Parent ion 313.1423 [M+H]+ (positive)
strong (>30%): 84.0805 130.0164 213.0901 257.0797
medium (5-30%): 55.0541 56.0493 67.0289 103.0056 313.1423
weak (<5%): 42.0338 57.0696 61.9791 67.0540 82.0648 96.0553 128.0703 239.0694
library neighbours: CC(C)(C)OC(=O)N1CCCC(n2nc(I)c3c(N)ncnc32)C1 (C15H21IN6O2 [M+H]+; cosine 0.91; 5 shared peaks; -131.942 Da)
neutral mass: 312.1353
formula: C14H21ClN4O2
fragments: 257.0797 C10H14ClN4O2+, 213.0901 C9H14ClN4+, 130.0164 C4H5ClN3+, 128.0703 C6H10NO2+, 84.0805 C5H10N+, 57.0696 C4H9+, 56.0493 C3H6N+, 55.0541 C4H7+
neutral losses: C4H8 (butene) to 257.0797; C5H8O2 (a Boc group, as isobutene + CO2) to 213.0901
diagnostic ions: 84.0805 = tetrahydropyridinium (piperidine type); 57.0696 = butyl cation
smiles: CC(C)(C)OC(=O)N1CCC(Nc2cc(Cl)ncn2)CC1
instrument: Orbitrap ID-X, MSn scans merged into one pseudo-MS2
collision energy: merged NCE 20/30/40/60
